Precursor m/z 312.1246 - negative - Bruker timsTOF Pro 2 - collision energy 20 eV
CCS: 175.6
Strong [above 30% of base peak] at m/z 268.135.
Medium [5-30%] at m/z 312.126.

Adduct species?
[M-H]-
Which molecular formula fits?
C18H19NO4
MS2 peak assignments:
268.135 C17H18NO2-
Identify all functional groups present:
carboxylic acid; methoxy; tertiary amine; benzene ring; furan
Structure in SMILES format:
COc1ccc2c(c1)C1(CC1)CN(Cc1ccc(C(=O)O)o1)C2
